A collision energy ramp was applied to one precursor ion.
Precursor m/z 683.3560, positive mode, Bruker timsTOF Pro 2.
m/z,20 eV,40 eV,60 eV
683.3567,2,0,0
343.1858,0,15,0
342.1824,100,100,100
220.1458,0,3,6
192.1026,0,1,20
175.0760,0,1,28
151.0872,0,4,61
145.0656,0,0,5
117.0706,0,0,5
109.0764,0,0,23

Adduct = [2M+H]+
Formula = C19H23N3O3
Smiles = Cc1n[nH]c(C)c1CCC(=O)N1CCCC1c1ccc2c(c1)OCO2
